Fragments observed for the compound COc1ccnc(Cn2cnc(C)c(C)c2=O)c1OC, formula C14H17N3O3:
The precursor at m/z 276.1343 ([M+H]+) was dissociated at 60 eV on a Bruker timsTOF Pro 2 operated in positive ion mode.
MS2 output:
peak 65.0393 23
peak 79.0423 5
peak 92.0501 100
peak 107.0371 8
peak 136.0393 3
peak 137.0467 3
